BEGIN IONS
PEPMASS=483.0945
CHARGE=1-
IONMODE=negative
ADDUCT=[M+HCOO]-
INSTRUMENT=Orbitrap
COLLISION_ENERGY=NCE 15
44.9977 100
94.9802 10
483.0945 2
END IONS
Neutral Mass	438.0973
Precursor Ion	C20H18F3N4O5S-
Formula	C19H17F3N4O3S
Rdbe	12
Groups	sulfonamide, benzene ring, pyrrolidine, trifluoromethyl
Smiles	c1cc(OC(F)(F)F)ccc1S(=O)(=O)N1CCC(n2cc(-c3ccccc3)nn2)C1
